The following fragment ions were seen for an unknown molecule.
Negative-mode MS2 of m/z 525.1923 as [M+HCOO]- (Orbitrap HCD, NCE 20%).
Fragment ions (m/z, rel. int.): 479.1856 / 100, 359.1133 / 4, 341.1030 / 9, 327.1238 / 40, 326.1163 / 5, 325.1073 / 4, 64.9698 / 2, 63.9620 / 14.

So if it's [M+HCOO]-, the molecule itself is 525.1923 - 44.9982 = 480.1941 Da.
formula_candidates=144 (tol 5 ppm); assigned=C24H28N6O3S; error=-0.5 ppm; rdbe=14
Diagnostic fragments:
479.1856 C24H27N6O3S-, loss of formic acid from the adduct (CH2O2)
63.9620 O2S-, loss of C25H29N6O3
Solution: Sulfatinib (C24H28N6O3S), SMILES Cc1cc2cc(Oc3ccnc(Nc4cccc(CS(=O)(=O)NCCN(C)C)c4)n3)ccc2[nH]1.
